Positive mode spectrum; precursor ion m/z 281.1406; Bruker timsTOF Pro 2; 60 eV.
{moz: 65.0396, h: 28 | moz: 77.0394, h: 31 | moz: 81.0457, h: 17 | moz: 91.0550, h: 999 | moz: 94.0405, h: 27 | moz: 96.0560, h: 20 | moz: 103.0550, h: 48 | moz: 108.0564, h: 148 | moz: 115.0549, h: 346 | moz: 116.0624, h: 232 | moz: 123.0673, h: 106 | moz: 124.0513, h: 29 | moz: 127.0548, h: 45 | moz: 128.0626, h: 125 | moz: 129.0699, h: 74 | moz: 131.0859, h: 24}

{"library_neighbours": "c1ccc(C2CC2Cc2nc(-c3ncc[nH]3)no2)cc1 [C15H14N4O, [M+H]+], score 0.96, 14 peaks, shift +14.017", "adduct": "[M+H]+", "formula": "C16H16N4O", "precursor_ion": "C16H17N4O+", "fragments": "129.0699 C10H9+, 123.0673 C5H7N4+, 116.0624 C9H8+, 115.0549 C9H7+, 91.0550 C7H7+", "rdbe": "11", "smiles": "Cn1ccnc1-c1noc(CC2CC2c2ccccc2)n1"}
